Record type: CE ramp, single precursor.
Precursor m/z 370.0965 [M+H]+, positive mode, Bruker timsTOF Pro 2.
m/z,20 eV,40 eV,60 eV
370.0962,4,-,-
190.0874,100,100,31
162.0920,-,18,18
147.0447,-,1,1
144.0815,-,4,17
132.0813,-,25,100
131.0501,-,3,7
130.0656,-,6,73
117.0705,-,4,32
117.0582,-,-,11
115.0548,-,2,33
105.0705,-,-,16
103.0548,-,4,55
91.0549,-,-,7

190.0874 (C11H12NO2+) rules the low-energy spectrum, and 132.0813 (C9H10N+) rules the high-energy one.
Exercise: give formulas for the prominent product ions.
190.0874 C11H12NO2+; 162.0920 C10H12NO+; 144.0815 C10H10N+; 132.0813 C9H10N+; 130.0656 C9H8N+; 117.0705 C9H9+; 117.0582 C8H7N+; 115.0548 C9H7+
Composition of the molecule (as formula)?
C19H16ClN3O3
Canonical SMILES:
O=C(O)C1CN(Cc2nc(-c3cccc(Cl)c3)no2)Cc2ccccc21
Proper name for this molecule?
2-{[3-(3-chlorophenyl)-1,2,4-oxadiazol-5-yl]methyl}-1,2,3,4-tetrahydroisoquinoline-4-carboxylic acid
